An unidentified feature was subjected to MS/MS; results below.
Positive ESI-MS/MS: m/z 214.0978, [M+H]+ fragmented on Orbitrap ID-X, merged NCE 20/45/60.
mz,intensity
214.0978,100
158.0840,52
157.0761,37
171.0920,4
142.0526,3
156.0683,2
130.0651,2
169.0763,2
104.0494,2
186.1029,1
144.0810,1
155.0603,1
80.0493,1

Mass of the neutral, [M+H]+ basis: 214.0978 - 1.0073 = 213.0905 Da
Tolerance 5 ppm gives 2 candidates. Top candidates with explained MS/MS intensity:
C12H11N3O +1.5 ppm, 100%
C9H12FN3O2 -3.9 ppm, 2%
The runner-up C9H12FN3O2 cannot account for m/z 158.0840, which C12H11N3O explains as C10H10N2+.
Scoring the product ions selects C12H11N3O (mass error +1.5 ppm, RDBE 9).
Explaining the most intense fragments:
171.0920 C11H11N2+, loss of isocyanic acid (CHNO)
158.0840 C10H10N2+, loss of C2H2NO
157.0761 C10H9N2+, loss of C2H3NO
Assigned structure O=C1NCCc2[nH]c(-c3ccncc3)cc21; molecular formula C12H11N3O.
